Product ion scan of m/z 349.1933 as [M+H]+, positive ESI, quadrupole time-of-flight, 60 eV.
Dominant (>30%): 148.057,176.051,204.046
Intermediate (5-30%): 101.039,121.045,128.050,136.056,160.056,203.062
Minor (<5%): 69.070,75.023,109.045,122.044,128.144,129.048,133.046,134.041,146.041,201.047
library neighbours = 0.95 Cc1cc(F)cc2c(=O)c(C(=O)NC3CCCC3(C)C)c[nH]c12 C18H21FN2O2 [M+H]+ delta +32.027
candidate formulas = C9H26F2N8O2S (-2.1 ppm), C19H25FN2O3 (+3.2 ppm), C15H29F4O2P (+5.4 ppm); 40 CHNOPSFCl formulas within 10 ppm
formula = C19H25FN2O3
fragments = 204.046 C11H7FNO2+, 203.062 C11H8FN2O+, 176.051 C10H7FNO+, 160.056 C10H7FN+, 148.057 C9H7FN+, 146.041 C9H5FN+, 136.056 C8H7FN+, 109.045 C7H6F+
diagnostic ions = 109.045 = fluorobenzyl
rdbe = 8
smiles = Cc1cc(F)cc2c(=O)c(C(=O)NCC(CCO)CC(C)C)c[nH]c12
